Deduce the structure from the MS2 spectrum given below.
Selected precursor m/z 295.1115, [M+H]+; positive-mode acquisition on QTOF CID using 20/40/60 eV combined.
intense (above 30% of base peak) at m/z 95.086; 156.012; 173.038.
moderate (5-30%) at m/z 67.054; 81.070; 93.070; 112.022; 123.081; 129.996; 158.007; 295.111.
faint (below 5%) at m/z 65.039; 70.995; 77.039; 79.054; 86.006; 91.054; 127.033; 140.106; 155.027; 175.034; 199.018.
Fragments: 173.038 C6H9N2O2S+, 156.012 C6H6NO2S+, 95.086 C7H11+
Formula: C14H18N2O3S
Rdbe: 7
Smiles: CC(NC(=O)CC1=CCCCC1)c1ncc(C(=O)O)s1
